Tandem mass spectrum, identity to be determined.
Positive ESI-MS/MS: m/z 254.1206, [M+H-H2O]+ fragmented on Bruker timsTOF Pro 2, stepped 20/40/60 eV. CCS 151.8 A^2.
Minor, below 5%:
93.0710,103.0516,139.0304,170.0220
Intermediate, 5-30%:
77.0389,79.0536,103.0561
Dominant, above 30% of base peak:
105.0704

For [M+H-H2O]+ the neutral molecule weighs 254.1206 + 17.0033 = 271.1239.
10 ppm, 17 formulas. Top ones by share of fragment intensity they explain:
C13H21NO3S -1.2 ppm, 94%
C11H15F2N5O -2.1 ppm, 94%
C13H18FNO4 +7.0 ppm, 94%
While C13H21NO3S and C11H15F2N5O explain an equal share of the peaks, the assignment goes to C13H21NO3S (-1.2 ppm, RDBE 4).
Here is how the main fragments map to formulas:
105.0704 C8H9+, loss of C5H11NO2S
93.0710 C7H9+, loss of C6H11NO2S
79.0536 C6H7+, loss of C7H13NO2S
77.0389 C6H5+, loss of C7H15NO2S; phenyl
Possible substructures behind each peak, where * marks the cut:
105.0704 *CCc1ccccc1
93.0710 *Cc1ccccc1
79.0536 *c1ccccc1
77.0389 *c1ccccc1
Verdict: N-(2-hydroxy-3-methylbutyl)-2-phenylethane-1-sulfonamide, formula C13H21NO3S, SMILES CC(C)C(O)CNS(=O)(=O)CCc1ccccc1.
